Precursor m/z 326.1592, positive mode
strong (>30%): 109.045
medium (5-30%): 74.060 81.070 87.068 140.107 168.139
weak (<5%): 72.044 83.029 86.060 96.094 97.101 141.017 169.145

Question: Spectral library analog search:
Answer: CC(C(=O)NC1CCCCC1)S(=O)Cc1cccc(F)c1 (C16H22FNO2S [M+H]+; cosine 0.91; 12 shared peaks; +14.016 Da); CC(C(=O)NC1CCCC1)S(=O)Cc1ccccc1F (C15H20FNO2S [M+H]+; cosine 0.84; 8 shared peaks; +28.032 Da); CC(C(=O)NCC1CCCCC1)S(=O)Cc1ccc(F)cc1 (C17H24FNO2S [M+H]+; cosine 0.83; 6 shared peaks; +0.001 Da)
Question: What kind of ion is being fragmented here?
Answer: [M+H]+
Question: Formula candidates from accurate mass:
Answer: C17H24FNO2S (+2.3 ppm), C12H27N3O3S2 (+7.8 ppm), C14H28FNO2S2 (-8.1 ppm); 30 CHNOPSFCl formulas within 10 ppm
Question: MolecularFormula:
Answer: C17H24FNO2S
Question: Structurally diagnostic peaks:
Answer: 109.045 = fluorobenzyl
Question: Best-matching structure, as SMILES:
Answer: CC(C(=O)NCC1CCCCC1)S(=O)Cc1ccccc1F
Question: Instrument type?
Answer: Bruker timsTOF Pro 2
Question: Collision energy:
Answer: 40 eV
Question: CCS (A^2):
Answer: 175.9
